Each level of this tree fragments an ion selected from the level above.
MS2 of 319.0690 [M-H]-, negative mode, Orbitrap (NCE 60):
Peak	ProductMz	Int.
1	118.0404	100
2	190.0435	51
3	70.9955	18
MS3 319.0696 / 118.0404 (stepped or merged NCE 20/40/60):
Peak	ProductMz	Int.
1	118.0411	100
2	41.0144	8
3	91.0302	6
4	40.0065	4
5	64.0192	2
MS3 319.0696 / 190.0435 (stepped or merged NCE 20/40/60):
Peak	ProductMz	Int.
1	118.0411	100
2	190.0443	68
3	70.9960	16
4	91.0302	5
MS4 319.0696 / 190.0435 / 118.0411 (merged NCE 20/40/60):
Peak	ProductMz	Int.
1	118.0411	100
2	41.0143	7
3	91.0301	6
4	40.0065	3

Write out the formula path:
C14H15N4OS2-, minus C5H7NOS gives C9H8N3S-
{"formula": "C14H16N4OS2", "smiles": "Cc1nc(Nc2ccccn2)sc1C(=O)N1CCSCC1", "name": "N-[4-METHYL-5-(THIOMORPHOLINE-4-CARBONYL)-1,3-THIAZOL-2-YL]PYRIDIN-2-AMINE"}
